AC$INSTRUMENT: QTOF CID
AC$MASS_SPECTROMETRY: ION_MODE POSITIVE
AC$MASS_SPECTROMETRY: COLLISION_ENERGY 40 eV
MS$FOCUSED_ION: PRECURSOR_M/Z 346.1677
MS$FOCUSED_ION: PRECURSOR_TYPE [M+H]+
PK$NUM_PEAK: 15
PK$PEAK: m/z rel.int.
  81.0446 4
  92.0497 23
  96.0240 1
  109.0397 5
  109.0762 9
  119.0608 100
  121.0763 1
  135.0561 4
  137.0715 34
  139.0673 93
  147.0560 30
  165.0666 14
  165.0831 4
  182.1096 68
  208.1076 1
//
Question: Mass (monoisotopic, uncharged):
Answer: 345.1601
Question: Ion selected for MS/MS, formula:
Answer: C17H21FN5O2+
Question: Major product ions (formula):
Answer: 182.1096 C9H13FN3+; 139.0673 C7H8FN2+; 137.0715 C7H9N2O+; 119.0608 C7H7N2+; 92.0497 C6H6N+
Question: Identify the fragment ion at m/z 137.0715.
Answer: C7H9N2O+
Question: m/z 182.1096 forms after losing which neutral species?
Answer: C8H8N2O2
Question: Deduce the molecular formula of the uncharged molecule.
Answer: C17H20FN5O2
Question: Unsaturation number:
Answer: 10
Question: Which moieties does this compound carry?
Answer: amide, pyridine, piperazine, pyrazole, aryl fluoride
Question: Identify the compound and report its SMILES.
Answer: O=C(c1c[nH]nc1C1CCOC1)N1CCN(c2ccc(F)cn2)CC1
